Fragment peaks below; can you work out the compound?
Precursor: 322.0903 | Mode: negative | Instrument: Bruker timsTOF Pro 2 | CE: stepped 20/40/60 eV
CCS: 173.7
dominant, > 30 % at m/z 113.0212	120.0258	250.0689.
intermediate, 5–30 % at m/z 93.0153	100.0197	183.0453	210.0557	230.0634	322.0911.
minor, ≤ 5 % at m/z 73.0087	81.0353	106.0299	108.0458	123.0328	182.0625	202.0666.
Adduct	[M-H]-
Formula	C16H15F2NO4
Smiles	Cc1occc1C(=O)N(CCC(=O)O)Cc1cccc(F)c1F
Name	3-{N-[(2,3-difluorophenyl)methyl]-1-(2-methylfuran-3-yl)formamido}propanoic acid
